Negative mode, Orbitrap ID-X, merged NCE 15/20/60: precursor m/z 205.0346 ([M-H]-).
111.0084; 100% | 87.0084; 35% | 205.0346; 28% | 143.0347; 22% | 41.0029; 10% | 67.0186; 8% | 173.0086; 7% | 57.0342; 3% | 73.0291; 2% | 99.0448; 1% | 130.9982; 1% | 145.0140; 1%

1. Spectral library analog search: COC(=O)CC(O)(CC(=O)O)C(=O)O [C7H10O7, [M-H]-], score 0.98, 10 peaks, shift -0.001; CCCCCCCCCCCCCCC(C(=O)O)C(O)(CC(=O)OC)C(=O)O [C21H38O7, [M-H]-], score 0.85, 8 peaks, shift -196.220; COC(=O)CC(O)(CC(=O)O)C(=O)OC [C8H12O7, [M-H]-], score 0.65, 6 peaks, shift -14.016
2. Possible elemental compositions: C6H5F3N4O (+1.6 ppm), C8H9ClF2N2 (-1.7 ppm), C8H11FO3S (+2.8 ppm), C7H10O7 (-3.8 ppm)
3. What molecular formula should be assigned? C7H10O7
4. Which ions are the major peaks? 173.0086 C6H5O6-, 143.0347 C6H7O4-, 111.0084 C5H3O3-, 87.0084 C3H3O3-, 67.0186 C4H3O-, 41.0029 C2HO-
5. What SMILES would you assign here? COC(=O)C(O)(CC(=O)O)CC(=O)O
6. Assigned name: 3-Hydroxy-3-(methoxycarbonyl)pentanedioic acid
